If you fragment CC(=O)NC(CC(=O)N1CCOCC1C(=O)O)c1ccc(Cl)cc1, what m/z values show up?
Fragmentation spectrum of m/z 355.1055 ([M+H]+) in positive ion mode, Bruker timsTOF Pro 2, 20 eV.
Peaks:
strong (>30%): 224.048 [C11H11ClNO2+] 182.036 [C9H9ClNO+] 165.011 [C9H6ClO+]
medium (5-30%): 132.066 [C5H10NO3+] 140.026 [C7H7ClN+]
weak (<5%): 130.049 [C5H8NO3+] 226.038 355.105 [C16H20ClN2O5+]
